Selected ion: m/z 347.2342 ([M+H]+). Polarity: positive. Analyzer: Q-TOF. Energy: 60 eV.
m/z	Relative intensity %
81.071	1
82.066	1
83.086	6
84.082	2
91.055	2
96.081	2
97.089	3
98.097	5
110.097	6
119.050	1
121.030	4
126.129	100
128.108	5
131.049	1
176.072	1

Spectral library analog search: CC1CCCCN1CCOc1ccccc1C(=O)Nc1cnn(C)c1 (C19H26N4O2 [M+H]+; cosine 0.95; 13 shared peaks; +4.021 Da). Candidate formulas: C13H30N8OS (+1.7 ppm), C20H30N2O3 (+3.7 ppm), C20H30F4 (-4.2 ppm), C17H31F5O (-7.5 ppm); 19 CHNOPSFCl formulas within 10 ppm. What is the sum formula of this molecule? C20H30N2O3. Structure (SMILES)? CC1CCCCN1CCOc1ccccc1C(=O)N1CCCC(O)C1. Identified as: 1-{2-[2-(2-methylpiperidin-1-yl)ethoxy]benzoyl}piperidin-3-ol.
